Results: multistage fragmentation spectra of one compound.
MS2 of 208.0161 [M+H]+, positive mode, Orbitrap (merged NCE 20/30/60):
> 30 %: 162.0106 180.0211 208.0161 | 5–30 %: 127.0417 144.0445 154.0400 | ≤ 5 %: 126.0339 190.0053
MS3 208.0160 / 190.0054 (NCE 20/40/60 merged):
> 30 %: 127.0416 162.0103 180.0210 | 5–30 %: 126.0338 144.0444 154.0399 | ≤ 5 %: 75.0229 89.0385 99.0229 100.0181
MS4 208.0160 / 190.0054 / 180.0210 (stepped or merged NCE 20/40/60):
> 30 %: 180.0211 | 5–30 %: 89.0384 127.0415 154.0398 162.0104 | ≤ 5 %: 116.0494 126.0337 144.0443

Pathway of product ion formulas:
C10H7ClNO2+, minus H2O gives C10H5ClNO+
{"formula": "C10H6ClNO2", "name": "3-chloroquinoline-2-carboxylic acid", "smiles": "c12ccccc1nc(C(=O)O)c(Cl)c2"}
